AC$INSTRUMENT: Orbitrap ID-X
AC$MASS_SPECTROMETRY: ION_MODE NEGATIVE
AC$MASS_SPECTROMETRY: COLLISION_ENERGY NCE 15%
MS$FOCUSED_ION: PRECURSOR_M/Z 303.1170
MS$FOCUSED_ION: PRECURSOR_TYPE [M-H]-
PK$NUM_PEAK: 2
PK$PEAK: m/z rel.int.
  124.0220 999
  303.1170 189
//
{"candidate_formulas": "C16H20N2O2S (-0.9 ppm), C13H18F2N2O4 (+2.7 ppm), C12H23ClF2O4 (-3.3 ppm), C9H23ClFN4O2P (+3.8 ppm); 23 CHNOPSFCl formulas within 5 ppm", "formula": "C16H20N2O2S", "smiles": "O=C(CC1Sc2ccccc2NC1=O)NC1CCCCC1", "name": "N-cyclohexyl-2-(3-oxo-3,4-dihydro-2H-1,4-benzothiazin-2-yl)acetamide"}
